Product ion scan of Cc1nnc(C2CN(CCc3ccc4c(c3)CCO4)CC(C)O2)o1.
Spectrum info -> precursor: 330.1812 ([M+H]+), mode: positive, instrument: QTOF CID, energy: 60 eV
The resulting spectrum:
-----
(65.0382 2)
(77.0387 17)
(79.0543 11)
(91.0544 100)
(93.0700 5)
(103.0548 14)
(104.0618 12)
(107.0495 46)
(115.0546 10)
(117.0704 25)
(119.0494 3)
(119.0860 35)
(127.0549 28)
(128.0625 56)
(131.0495 13)
(132.0576 33)
(141.0582 2)
(142.0653 9)
(145.0652 3)
(147.0810 72)
-----
Collision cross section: 182.5
